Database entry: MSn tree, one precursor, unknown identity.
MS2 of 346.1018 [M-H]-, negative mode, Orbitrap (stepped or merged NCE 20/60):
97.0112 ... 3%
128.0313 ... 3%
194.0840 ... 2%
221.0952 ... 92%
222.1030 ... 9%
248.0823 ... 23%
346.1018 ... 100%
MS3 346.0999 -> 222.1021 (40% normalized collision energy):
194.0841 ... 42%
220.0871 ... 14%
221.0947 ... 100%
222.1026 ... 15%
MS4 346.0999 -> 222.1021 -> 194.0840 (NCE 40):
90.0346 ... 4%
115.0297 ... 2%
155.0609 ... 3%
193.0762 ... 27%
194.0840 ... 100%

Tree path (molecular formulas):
C20H16N3OS- -(C6H4OS)-> C14H12N3- -(CH2N)-> C13H10N2-
1. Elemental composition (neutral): C20H17N3OS
2. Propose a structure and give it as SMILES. Cc1ccc2nc(-c3ccc(NC(=O)Cc4cccs4)cc3)[nH]c2c1
